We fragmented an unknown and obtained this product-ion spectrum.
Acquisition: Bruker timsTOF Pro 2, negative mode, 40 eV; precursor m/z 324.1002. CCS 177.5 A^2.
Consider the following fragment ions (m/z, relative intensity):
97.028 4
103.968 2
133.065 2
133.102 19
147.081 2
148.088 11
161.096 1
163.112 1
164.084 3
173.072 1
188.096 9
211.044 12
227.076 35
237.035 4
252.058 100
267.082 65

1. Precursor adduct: [M-H]-
2. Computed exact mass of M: 325.1096
3. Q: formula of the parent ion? C14H18N3O4S-
4. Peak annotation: 237.035 C10H9N2O3S-; 227.076 C11H15O3S-; 211.044 C10H11O3S-; 133.102 C10H13-
5. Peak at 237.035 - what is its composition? C10H9N2O3S-
6. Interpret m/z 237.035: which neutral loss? C4H9NO
7. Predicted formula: C14H19N3O4S
8. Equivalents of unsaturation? 7
9. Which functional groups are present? methoxy; aniline nitrogen; sulfonamide; benzene ring
10. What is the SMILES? COc1cc(C(C)C)c(S(=O)(=O)Nc2nnc(C)o2)cc1C
11. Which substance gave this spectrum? 4-methoxy-5-methyl-N-(5-methyl-1,3,4-oxadiazol-2-yl)-2-(propan-2-yl)benzene-1-sulfonamide
